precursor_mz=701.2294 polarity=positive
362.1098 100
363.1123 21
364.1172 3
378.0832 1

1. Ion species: [2M+Na]+
2. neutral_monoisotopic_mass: 339.1195
3. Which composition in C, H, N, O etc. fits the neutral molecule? C16H16F3N3O2
4. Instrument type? Bruker timsTOF Pro 2
5. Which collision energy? stepped 20/40/60 eV
6. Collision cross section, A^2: 238.9
